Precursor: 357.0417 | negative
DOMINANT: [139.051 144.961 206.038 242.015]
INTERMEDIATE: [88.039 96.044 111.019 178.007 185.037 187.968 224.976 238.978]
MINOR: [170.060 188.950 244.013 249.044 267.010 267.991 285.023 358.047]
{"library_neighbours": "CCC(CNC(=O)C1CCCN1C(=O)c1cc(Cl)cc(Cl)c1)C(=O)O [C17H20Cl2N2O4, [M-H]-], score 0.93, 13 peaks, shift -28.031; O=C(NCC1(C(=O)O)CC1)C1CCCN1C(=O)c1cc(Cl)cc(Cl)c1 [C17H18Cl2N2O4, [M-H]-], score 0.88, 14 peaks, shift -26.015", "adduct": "[M-H]-", "candidate_formulas": "C15H16Cl2N2O4 (+0.7 ppm), C12H12F2N6OS2 (+2.1 ppm), C16H17Cl2FN2S (+4.5 ppm), C8H18ClF2N2O7P (-5.2 ppm), C13H14N2O8S (+5.3 ppm); 150 CHNOPSFCl formulas within 10 ppm", "formula": "C15H16Cl2N2O4", "fragments": "242.015 C11H10Cl2NO-, 206.038 C11H9ClNO-, 139.051 C6H7N2O2-", "smiles": "O=C(O)CCNC(=O)C1CCCN1C(=O)c1cc(Cl)cc(Cl)c1", "instrument": "Bruker timsTOF Pro 2", "collision_energy": "40 eV", "ccs": "182.4"}
